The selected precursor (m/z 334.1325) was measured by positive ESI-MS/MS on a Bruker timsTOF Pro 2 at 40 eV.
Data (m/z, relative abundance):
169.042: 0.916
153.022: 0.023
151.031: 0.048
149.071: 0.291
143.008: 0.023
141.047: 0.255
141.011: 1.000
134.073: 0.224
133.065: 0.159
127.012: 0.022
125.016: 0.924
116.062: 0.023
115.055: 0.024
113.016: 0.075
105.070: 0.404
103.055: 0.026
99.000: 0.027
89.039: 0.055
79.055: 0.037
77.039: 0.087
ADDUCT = [M+H]+
FORMULA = C17H20ClN3O2
SMILES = CCOc1cc(Cl)ccc1CNC(=O)c1cc(C2CC2)n(C)n1
